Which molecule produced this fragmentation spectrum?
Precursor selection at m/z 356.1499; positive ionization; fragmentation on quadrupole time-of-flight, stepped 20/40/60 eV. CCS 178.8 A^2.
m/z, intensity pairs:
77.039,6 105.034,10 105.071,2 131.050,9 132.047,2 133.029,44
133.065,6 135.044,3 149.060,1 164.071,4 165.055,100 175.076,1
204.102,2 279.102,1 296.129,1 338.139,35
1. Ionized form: [M+H]+
2. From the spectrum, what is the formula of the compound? C20H21NO5
3. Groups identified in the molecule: carboxylic acid; amide; methoxy; benzene ring
4. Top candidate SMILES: COc1ccc(CNC(=O)CC2CCOc3ccccc32)cc1C(=O)O
